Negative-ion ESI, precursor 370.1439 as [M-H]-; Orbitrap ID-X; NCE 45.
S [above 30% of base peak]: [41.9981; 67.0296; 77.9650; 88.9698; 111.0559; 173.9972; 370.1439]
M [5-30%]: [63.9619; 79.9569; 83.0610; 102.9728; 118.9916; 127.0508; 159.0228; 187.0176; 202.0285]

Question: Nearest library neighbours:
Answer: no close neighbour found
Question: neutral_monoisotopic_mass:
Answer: 371.1515
Question: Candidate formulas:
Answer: C16H25N3O5S (-0.8 ppm), C14H22ClF4N5 (+3.2 ppm), C11H20F3N7O4 (-4.6 ppm); 38 CHNOPSFCl formulas within 5 ppm
Question: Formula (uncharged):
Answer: C16H25N3O5S
Question: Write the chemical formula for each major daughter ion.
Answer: 202.0285 C6H8N3O3S-; 187.0176 C6H7N2O3S-; 173.9972 C4H4N3O3S-; 159.0228 C5H7N2O2S-; 111.0559 C5H7N2O-; 77.9650 NO2S-; 67.0296 C3H3N2-; 41.9981 CNO-
Question: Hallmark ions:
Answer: 41.9981 = cyanate
Question: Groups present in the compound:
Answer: amide; sulfonamide; pyrazole
Question: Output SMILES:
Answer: CC(C)C1CC(CC(=O)NS(=O)(=O)c2cnn3c2OCCC3)CCO1
